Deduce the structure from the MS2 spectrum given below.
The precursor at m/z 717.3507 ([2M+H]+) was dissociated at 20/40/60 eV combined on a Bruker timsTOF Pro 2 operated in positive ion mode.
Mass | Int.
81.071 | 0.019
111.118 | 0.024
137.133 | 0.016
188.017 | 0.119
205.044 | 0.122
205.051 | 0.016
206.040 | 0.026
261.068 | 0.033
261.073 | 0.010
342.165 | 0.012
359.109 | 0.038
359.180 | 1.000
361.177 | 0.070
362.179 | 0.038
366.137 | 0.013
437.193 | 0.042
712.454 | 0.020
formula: C20H26N2O2S
groups: amide; benzene ring; thiazole
smiles: CCC(CC)C1CC(NC(=O)c2ccc(-c3cscn3)cc2)CCO1
